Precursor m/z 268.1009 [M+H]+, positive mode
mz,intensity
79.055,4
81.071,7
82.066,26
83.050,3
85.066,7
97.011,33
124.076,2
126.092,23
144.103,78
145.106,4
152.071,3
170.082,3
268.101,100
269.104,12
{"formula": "C13H17NO3S", "fragments": "144.103 C7H14NO2+; 97.011 C5H5S+; 82.066 C5H8N+", "smiles": "O=C(O)CC1CCN(C(=O)Cc2ccsc2)CC1", "name": "2-{1-[2-(thiophen-3-yl)acetyl]piperidin-4-yl}acetic acid", "instrument": "Bruker timsTOF Pro 2", "collision_energy": "20/40/60 eV combined", "ccs": "161.1"}
